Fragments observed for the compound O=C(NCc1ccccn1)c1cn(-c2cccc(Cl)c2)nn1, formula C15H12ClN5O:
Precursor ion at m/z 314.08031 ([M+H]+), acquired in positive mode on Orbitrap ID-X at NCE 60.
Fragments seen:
65.03827 24
66.04604 2
92.04913 26
93.05696 100
94.06478 3
104.04923 3
107.05995 3
110.05969 85
119.05998 4
127.01791 6
131.06024 6
140.02587 6
150.01022 3
166.02872 3
178.00510 3
194.02377 2
206.08374 3
